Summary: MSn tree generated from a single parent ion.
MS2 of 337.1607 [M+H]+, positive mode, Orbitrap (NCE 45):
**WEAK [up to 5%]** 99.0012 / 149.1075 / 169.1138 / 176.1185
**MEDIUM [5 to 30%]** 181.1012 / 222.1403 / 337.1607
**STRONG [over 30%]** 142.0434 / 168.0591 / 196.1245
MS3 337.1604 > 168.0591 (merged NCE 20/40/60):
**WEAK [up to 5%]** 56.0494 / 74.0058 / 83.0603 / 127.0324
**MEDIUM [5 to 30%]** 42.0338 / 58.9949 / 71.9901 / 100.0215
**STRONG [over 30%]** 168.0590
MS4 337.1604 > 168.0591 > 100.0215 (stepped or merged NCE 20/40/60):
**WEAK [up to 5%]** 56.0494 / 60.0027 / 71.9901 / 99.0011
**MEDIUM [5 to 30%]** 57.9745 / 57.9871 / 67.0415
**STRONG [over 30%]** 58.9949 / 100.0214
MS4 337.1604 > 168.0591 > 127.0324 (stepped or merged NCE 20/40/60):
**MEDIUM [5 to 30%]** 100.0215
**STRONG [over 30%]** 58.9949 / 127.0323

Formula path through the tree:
C15H22FN6S+ -(C8H12FN3)-> C7H10N3S+ -(C2H3N)-> C5H7N2S+
FORMULA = C15H21FN6S
SMILES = Cc1nnc(N2CCN(c3ncnc(C(C)(C)C)c3F)CC2)s1
NAME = 4-Tert-butyl-5-fluoro-6-(4-(5-methyl-1,3,4-thiadiazol-2-yl)piperazin-1-yl)pyrimidine
